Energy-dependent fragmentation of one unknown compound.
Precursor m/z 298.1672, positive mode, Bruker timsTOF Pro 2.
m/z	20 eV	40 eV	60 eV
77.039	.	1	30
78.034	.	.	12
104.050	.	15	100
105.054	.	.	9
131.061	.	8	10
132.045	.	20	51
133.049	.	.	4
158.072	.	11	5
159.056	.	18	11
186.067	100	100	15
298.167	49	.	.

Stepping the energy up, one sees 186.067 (C10H8N3O+) lose its lead to 104.050 (C7H6N+).
ADDUCT: [M+H]+
FRAGMENTS: 186.067 C10H8N3O+, 158.072 C9H8N3+, 132.045 C8H6NO+, 104.050 C7H6N+, 78.034 C5H4N+, 77.039 C6H5+
FORMULA: C16H19N5O
NAME: 1-{4-[(3aS,6aS)-octahydropyrrolo[2,3-c]pyrrole-1-carbonyl]-3-methylphenyl}-1H-1,2,4-triazole
SMILES: Cc1cc(-n2cncn2)ccc1C(=O)N1CCC2CNCC21
